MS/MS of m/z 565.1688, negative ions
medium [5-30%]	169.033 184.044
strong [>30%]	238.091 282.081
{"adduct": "[2M-H]-", "neutral_mass": "283.0878", "formula": "C13H17NO4S", "fragments": "282.081 C13H16NO4S-, 238.091 C12H16NO2S-, 184.044 C8H10NO2S-, 169.033 C8H9O2S-", "smiles": "Cc1ccc(S(=O)(=O)N2CCC(C(=O)O)C2)cc1C", "instrument": "Bruker timsTOF Pro 2", "collision_energy": "stepped 20/40/60 eV", "ccs": "218.2"}
